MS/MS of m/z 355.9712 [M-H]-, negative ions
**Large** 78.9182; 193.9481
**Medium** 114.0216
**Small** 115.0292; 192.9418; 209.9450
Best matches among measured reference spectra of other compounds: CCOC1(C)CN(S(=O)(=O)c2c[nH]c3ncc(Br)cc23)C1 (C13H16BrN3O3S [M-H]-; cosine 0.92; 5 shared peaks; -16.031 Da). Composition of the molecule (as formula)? C12H12BrN3O3S. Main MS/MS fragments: 192.9418 C7H2BrN2-, 115.0292 C7H3N2-, 78.9182 Br-. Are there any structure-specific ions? 78.9182 = bromide. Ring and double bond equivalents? 8. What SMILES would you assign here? O=S(=O)(c1c[nH]c2ncc(Br)cc12)N1CCOC2CC21. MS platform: Bruker timsTOF Pro 2. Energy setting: 60 eV. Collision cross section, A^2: 173.2.
